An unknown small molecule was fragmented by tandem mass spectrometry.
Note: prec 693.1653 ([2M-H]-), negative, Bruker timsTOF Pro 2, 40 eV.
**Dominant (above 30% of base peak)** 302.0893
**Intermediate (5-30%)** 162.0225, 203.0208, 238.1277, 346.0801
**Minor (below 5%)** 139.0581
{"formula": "C14H21NO5S2", "smiles": "CC(C)(C)c1sc(C(=O)O)cc1S(=O)(=O)N1CCCC1CO"}
